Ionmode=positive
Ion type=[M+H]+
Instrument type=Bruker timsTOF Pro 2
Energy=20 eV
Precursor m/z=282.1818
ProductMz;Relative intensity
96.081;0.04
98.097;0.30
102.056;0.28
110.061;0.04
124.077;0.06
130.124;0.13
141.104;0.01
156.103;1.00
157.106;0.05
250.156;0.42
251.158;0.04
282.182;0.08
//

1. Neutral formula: C14H23N3O3
2. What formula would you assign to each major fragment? 250.156 C13H20N3O2+; 156.103 C8H14NO2+; 130.124 C7H16NO+; 124.077 C7H10NO+; 110.061 C6H8NO+; 98.097 C6H12N+; 96.081 C6H10N+
3. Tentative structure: COC1CCCN(C(=O)NCCc2cc(C)no2)CC1
